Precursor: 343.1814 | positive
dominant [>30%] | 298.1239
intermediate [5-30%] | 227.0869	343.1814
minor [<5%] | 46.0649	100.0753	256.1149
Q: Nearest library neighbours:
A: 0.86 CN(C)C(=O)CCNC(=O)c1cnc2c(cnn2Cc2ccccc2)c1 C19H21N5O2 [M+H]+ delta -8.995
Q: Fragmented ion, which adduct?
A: [M+H]+
Q: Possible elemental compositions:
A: C20H23FN2O2 (-0.7 ppm), C15H26F4N2S (-3.4 ppm), C16H32Cl2O3 (+3.7 ppm); 22 CHNOPSFCl formulas within 5 ppm
Q: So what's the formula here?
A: C20H23FN2O2
Q: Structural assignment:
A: Cc1ccc(-c2ccc(C(=O)NCCC(=O)N(C)C)c(F)c2)cc1C
Q: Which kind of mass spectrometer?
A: Orbitrap ID-X
Q: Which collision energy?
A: 15% (normalized)
